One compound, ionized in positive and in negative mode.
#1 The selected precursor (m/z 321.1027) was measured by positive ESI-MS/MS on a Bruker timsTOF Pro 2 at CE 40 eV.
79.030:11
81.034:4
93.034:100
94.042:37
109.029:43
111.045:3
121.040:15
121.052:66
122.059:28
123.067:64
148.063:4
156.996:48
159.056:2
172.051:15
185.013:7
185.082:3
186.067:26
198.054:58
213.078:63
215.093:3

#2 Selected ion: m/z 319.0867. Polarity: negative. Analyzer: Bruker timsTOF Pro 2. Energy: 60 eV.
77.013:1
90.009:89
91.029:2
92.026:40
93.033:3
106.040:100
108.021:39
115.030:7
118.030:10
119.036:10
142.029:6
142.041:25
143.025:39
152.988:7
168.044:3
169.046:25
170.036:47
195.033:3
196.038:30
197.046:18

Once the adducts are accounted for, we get 320.0954 from 321.1027 as [M+H]+, 320.0940 from 319.0867 as [M-H]-.
FORMULA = C14H16N4O3S
FRAGMENTS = from the [M+H]+ precursor, 156.996 C6H5O3S+; 123.067 C5H7N4+; 121.052 C5H5N4+; 94.042 C4H4N3+; 93.034 C6H5O+
SMILES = c1cc(OC(C)C)ccc1S(=O)(=O)Nc1nn(C)cc1C#N
